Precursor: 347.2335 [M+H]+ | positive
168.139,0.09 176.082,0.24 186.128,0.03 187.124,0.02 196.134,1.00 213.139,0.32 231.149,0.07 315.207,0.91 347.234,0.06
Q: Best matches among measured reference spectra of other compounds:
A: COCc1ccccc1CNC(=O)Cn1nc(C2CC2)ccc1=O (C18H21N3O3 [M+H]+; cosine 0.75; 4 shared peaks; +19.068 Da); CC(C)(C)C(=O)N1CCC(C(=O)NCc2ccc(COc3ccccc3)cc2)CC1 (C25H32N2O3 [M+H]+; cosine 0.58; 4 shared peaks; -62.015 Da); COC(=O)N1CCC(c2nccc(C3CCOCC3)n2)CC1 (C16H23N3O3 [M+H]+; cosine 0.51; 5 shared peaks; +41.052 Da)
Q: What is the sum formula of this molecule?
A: C20H30N2O3
Q: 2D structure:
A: COC(C)c1cccc(NC(=O)C2CCCN(C(=O)C(C)(C)C)C2)c1
Q: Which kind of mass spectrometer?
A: Bruker timsTOF Pro 2
Q: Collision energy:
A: 20 eV
Q: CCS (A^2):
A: 192.1
